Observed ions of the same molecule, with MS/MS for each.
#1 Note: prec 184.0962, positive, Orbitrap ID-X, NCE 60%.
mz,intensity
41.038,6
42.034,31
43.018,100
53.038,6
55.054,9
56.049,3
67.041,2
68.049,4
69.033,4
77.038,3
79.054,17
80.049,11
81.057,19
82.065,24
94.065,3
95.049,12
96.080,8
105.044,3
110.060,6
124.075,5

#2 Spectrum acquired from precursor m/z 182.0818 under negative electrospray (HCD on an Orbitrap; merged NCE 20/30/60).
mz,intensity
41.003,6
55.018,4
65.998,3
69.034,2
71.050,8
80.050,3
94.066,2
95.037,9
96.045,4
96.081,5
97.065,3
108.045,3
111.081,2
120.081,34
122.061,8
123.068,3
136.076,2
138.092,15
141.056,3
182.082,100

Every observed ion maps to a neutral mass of 183.0889 from 184.0962 as [M+H]+; 183.0891 from 182.0818 as [M-H]-.
FORMULA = C9H13NO3
FRAGMENTS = from the [M+H]+ precursor, 95.049 C6H7O+; 82.065 C5H8N+; 81.057 C5H7N+; 80.049 C5H6N+; 43.018 C2H3O+
SMILES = Cc1noc(C)c1C(C)CC(=O)O
